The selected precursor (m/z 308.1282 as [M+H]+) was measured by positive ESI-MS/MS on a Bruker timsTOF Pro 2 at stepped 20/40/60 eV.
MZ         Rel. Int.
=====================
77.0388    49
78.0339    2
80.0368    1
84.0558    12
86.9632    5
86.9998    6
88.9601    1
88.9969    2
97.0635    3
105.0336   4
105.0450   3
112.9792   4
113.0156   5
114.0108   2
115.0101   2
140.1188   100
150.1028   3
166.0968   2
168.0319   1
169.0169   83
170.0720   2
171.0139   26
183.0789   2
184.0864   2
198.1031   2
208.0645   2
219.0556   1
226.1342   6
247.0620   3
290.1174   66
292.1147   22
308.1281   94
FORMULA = C14H18ClN5O
SMILES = CCCCc1cc(NC(=O)c2[nH]nc(C3CC3)c2Cl)[nH]n1
NAME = N-(3-butyl-1H-pyrazol-5-yl)-4-chloro-3-cyclopropyl-1H-pyrazole-5-carboxamide
